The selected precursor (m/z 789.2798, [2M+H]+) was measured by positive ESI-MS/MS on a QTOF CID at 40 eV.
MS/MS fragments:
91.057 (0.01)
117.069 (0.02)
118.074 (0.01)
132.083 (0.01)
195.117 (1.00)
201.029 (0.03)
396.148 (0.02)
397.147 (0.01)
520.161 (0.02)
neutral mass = 394.1351
formula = C22H22N2O3S
precursor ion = C44H45N4O6S2+
fragments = 195.117 C15H15+
groups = amide, sulfonamide, benzene ring
smiles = CC(CNS(=O)(=O)c1ccc(C(N)=O)cc1)(c1ccccc1)c1ccccc1
